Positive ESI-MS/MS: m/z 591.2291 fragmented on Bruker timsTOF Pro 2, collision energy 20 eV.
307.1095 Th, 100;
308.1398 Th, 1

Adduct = [2M+Na]+
Neutral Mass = 284.1195
Formula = C13H20N2O3S
